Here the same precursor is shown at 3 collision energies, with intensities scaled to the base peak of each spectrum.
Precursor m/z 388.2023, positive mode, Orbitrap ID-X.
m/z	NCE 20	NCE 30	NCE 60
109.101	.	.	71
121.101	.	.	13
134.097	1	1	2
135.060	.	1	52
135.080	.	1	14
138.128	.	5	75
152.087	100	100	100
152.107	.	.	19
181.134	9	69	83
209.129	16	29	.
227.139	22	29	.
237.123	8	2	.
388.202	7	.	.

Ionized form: [M+H-H2O]+
Main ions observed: 209.129 C11H17N2O2+; 181.134 C10H17N2O+; 152.107 C9H14NO+; 152.087 C9H11FN+; 138.128 C9H16N+; 135.080 C9H11O+; 135.060 C9H8F+; 121.101 C9H13+
Formula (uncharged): C21H28FN3O4
Annotated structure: CC1CC(C)CC2(C1)NC(=O)N(CC(=O)NC(C)C(O)c1ccc(F)cc1)C2=O
